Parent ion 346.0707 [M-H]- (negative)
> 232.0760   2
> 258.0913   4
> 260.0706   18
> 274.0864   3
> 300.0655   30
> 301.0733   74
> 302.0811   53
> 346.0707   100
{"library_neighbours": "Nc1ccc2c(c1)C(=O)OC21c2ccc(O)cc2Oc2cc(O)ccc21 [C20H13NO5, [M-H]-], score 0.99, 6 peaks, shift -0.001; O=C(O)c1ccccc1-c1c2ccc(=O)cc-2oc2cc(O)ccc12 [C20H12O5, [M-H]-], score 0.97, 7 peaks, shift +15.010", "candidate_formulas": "C10H23Cl2N5S2 (+2.3 ppm), C12H20ClF2NO4S (+2.9 ppm), C20H13NO5 (-4.0 ppm), C14H11F2N7S (+4.3 ppm); 51 CHNOPSFCl formulas within 5 ppm", "formula": "C20H13NO5", "fragments": "302.0811 C19H12NO3-; 301.0733 C19H11NO3-; 300.0655 C19H10NO3-; 258.0913 C18H12NO-", "neutral_losses": "CO2 (carbon dioxide) to 302.0811, CH2O2 (formic acid (or H2O + CO)) to 300.0655", "groups": "lactone, phenol, aniline nitrogen, benzene ring", "name": "6-Aminofluorescein", "smiles": "Nc1ccc2c(c1)C1(OC2=O)c2ccc(O)cc2Oc2cc(O)ccc21", "instrument": "Orbitrap ID-X", "collision_energy": "NCE 20/30/60 merged"}
